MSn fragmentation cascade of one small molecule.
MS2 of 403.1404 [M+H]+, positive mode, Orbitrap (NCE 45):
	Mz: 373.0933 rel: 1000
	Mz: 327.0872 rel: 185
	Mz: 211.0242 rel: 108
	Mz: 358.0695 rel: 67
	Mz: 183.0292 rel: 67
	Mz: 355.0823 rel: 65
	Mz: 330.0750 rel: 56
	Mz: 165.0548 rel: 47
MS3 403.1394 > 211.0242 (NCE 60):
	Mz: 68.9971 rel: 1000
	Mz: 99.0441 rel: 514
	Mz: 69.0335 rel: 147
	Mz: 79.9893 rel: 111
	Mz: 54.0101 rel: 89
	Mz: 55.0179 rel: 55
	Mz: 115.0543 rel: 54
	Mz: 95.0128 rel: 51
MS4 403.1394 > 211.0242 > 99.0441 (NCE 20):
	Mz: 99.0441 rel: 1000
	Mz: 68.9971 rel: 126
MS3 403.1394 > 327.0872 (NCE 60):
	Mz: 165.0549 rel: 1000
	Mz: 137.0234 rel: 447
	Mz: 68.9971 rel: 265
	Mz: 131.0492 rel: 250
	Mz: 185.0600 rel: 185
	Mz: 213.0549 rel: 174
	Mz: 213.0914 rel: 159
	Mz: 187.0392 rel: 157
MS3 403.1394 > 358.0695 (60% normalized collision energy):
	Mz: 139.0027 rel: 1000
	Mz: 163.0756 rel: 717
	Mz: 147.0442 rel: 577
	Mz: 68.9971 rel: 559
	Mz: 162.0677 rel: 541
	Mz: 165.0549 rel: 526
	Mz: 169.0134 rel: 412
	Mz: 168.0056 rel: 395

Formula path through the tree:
C21H23O8+ -(C3H8O2)-> C18H15O6+
C21H23O8+ -(C3H9)-> C18H14O8+
Molecular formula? C21H22O8
NP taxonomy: Shikimates and Phenylpropanoids > Flavonoids > Flavones
Structure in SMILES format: COc1ccc(-c2cc(=O)c3c(OC)c(OC)c(OC)c(OC)c3o2)cc1OC
Any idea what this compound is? Nobiletin
Organism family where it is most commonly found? Rutaceae
